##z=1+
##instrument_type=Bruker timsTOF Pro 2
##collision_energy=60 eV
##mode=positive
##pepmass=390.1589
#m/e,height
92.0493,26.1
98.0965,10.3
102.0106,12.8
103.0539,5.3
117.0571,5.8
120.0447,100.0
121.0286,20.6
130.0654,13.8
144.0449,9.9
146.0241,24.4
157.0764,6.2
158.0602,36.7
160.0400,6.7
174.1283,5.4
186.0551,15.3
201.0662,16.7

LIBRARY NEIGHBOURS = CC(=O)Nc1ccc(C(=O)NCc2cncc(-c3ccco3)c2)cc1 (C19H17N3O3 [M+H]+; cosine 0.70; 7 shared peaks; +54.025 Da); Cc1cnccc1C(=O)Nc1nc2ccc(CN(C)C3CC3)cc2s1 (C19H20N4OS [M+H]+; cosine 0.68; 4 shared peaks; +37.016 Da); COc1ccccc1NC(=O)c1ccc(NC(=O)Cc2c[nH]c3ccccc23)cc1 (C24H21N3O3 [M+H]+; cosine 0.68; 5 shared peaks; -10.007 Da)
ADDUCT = [M+H]+
CANDIDATE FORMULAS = C17H31Cl2F2NS (-1.6 ppm), C20H24ClN3O3 (+2.6 ppm), C13H27NO12 (-4.4 ppm); 104 CHNOPSFCl formulas within 10 ppm
FORMULA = C20H24ClN3O3
NAME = N-[4-(azepane-1-carbonyl)phenyl]-3-(5-chloro-3-methyl-1,2-oxazol-4-yl)propanamide
SMILES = C1CCCCCN1C(=O)c1ccc(NC(=O)CCc2c(C)noc2Cl)cc1
